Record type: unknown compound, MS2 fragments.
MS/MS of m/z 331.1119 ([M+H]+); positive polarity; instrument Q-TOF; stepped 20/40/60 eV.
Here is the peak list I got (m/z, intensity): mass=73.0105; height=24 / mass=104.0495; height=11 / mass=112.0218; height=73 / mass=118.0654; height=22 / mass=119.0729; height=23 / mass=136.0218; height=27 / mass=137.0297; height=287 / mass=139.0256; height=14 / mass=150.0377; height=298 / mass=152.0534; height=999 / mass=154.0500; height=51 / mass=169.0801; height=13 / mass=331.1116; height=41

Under [M+H]+, neutral M equals 331.1119 - 1.0073 = 330.1046 Da.
Formula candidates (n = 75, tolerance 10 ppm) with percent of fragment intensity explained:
C14H19FN2O4S -1.0 ppm, 99%
C17H18N2O3S +2.5 ppm, 99%
C15H20F2N2S2 +3.1 ppm, 99%
C12H19ClN6OS +5.0 ppm, 100%
The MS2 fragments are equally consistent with C17H18N2O3S and with C12H19ClN6OS; C17H18N2O3S is the formula (+2.5 ppm, RDBE 10).
Proposed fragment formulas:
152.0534 C8H10NS+, loss of C9H9NO3
150.0377 C8H8NS+, loss of C9H11NO3
137.0297 C7H7NS+, loss of C10H12NO3
112.0218 C5H6NS+, loss of C12H13NO3
Substructure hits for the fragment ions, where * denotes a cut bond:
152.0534 *C(c1ncc(C)s1)C1CC1
150.0377 *C(c1ncc(C)s1)C1CC1
137.0297 *c1cnc(C(*)C2CC2)s1
112.0218 *C(*)c1ncc(C)s1
Candidate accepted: Cc1cnc(C(NC(=O)Cc2ccc(C(=O)O)cc2)C2CC2)s1, C17H18N2O3S.
